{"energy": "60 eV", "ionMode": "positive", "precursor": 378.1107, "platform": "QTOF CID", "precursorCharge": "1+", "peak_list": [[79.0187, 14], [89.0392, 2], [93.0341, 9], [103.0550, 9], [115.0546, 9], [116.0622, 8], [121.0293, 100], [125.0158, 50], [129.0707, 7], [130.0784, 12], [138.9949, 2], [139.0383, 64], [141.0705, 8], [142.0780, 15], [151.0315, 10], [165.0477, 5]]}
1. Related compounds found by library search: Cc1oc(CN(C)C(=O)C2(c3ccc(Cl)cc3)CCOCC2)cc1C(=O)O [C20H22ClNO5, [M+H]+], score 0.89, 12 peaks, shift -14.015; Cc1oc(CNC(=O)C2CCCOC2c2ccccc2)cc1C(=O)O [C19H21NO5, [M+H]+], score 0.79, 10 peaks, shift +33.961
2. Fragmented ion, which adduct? [M+H]+
3. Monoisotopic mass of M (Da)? 377.1030
4. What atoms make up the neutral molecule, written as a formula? C19H20ClNO5
5. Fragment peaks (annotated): 139.0383 C7H7O3+, 125.0158 C7H6Cl+, 121.0293 C7H5O2+
6. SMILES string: Cc1oc(CNC(=O)C2(c3ccccc3Cl)CCOCC2)cc1C(=O)O
